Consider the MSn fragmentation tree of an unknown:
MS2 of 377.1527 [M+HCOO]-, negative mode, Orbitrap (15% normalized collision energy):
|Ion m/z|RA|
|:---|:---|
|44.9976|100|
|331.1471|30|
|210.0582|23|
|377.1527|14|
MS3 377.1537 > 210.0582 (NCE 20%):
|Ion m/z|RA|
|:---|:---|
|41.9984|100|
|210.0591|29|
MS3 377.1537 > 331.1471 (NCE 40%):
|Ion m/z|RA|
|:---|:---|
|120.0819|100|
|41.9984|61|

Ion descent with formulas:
C19H25N2O4S- -(C9H13NO2)-> C10H12NO2S-
C19H25N2O4S- -(CH2O2)-> C18H23N2O2S-
What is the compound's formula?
C18H24N2O2S
Annotated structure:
Cc1ccc(NC(=O)NCCC(CCO)c2cccs2)cc1C
